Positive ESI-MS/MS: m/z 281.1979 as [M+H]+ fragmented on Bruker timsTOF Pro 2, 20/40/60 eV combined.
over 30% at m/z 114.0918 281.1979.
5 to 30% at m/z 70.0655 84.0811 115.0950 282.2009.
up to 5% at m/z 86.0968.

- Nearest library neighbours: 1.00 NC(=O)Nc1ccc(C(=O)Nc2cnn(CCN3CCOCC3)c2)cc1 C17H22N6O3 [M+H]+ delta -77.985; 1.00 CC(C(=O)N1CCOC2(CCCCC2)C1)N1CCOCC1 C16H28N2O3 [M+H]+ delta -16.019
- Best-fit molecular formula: C14H24N4O2
- Give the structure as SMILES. CC(C)(C)C(=O)Nc1ccn(CCN2CCOCC2)n1
